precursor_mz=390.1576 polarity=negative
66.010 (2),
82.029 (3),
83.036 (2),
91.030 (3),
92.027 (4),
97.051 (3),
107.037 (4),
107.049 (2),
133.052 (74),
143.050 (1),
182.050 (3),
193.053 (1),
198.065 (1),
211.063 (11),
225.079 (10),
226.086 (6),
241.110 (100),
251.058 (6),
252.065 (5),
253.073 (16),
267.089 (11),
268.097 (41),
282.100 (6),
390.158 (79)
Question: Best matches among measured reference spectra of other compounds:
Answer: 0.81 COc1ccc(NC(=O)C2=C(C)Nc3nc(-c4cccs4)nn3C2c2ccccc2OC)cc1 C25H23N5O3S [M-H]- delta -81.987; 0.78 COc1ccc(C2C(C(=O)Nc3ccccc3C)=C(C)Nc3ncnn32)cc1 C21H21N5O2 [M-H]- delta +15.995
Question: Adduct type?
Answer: [M-H]-
Question: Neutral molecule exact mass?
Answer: 391.1644
Question: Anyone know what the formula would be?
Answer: C21H21N5O3
Question: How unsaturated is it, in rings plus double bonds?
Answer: 14
Question: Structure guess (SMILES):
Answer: COc1cccc(C2C(C(=O)Nc3ccccc3OC)=C(C)Nc3ncnn32)c1
Question: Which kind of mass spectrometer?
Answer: Bruker timsTOF Pro 2
Question: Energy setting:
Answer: stepped 20/40/60 eV
Question: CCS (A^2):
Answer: 193.5
